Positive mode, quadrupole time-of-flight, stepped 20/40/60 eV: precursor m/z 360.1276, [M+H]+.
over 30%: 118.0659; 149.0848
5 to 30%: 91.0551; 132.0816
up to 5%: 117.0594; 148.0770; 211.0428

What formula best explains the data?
C19H21NO4S
Ring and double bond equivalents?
10
Which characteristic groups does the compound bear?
alcohol, aniline nitrogen, sulfonamide, benzene ring
Predicted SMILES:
CC1(C)Cc2cc(S(=O)(=O)N3CC(CO)c4ccccc43)ccc2O1
